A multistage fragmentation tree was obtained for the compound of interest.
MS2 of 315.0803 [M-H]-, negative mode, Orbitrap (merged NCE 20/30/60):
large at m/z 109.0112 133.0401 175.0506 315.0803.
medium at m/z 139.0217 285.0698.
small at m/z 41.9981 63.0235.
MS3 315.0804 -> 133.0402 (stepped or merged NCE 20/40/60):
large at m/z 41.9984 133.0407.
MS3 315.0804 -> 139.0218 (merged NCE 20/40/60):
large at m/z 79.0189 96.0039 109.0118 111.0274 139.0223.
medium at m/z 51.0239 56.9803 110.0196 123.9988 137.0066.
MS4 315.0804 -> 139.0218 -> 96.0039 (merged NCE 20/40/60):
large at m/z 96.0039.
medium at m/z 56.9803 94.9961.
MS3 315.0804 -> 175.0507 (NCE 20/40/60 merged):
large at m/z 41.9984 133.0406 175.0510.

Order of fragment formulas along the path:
C16H15N2O3S- -(C9H10O2S)-> C7H5N2O-
C16H15N2O3S- -(C9H8N2O2)-> C7H7OS- -(C2H3O)-> C5H4S-
C16H15N2O3S- -(C7H8OS)-> C9H7N2O2-
Question: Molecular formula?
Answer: C16H16N2O3S
Question: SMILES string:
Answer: CC(=O)Nc1cccc(NC(=O)c2cc3c(s2)CCOC3)c1
